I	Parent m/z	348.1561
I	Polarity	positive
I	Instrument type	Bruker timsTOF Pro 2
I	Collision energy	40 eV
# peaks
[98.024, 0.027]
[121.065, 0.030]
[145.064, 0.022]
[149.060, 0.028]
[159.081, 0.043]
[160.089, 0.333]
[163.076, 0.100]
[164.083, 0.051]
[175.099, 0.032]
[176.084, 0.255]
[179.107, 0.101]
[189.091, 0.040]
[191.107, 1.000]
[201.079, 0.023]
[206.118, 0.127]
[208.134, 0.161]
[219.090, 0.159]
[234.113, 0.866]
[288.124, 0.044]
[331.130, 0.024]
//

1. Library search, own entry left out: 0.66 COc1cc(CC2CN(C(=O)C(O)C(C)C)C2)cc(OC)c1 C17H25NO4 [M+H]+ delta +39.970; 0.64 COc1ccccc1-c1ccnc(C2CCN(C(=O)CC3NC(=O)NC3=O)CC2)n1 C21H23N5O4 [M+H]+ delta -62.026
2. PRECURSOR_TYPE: [M+H]+
3. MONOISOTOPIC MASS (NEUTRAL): 347.1481
4. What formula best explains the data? C17H21N3O5
5. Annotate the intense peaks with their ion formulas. 234.113 C13H16NO3+, 208.134 C12H18NO2+, 191.107 C12H15O2+
6. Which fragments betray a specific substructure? 121.065 = methoxybenzyl
7. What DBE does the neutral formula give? 9
8. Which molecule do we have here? 5-[2-(7,8-dimethoxy-2,3,4,5-tetrahydro-1H-3-benzazepin-3-yl)-2-oxoethyl]imidazolidine-2,4-dione
9. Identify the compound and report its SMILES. COc1cc2c(cc1OC)CCN(C(=O)CC1NC(=O)NC1=O)CC2
